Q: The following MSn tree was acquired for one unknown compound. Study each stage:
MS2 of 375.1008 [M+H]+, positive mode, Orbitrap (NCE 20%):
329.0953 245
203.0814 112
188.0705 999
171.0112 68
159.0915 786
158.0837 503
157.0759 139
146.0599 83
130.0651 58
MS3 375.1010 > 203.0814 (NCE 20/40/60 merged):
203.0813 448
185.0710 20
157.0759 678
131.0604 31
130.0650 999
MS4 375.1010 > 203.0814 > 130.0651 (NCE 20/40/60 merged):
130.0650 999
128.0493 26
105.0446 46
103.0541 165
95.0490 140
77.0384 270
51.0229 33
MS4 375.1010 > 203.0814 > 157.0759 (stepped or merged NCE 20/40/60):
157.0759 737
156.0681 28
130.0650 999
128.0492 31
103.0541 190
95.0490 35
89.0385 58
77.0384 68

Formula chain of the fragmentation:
C18H19N2O5S+ -(C7H8O3S)-> C11H11N2O2+ -(C2H3NO2)-> C9H8N+
C18H19N2O5S+ -(C7H8O3S)-> C11H11N2O2+ -(CH2O2)-> C10H9N2+
- Formula: C18H18N2O5S
- 2D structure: COc1ccc(S(=O)(=O)NC(Cc2c[nH]c3ccccc23)C(=O)O)cc1
